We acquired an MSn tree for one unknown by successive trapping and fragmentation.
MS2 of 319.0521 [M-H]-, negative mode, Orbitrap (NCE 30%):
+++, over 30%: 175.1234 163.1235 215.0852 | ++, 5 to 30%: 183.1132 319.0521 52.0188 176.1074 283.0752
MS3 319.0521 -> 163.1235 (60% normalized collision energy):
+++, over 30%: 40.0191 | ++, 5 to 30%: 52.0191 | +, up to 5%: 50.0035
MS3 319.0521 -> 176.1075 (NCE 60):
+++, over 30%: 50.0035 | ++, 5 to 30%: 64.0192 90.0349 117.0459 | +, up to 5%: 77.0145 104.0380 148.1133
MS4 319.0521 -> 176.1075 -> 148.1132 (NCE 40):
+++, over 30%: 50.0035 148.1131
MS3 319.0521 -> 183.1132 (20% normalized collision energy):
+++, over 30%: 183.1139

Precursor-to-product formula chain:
C12H16ClN2O4S- -(CH2ClNO3S)-> C11H14NO- -(CO)-> C10H14N-
{"formula": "C12H17ClN2O4S", "smiles": "CCC1CCCN(C(=O)c2cc(S(N)(=O)=O)oc2Cl)C1"}
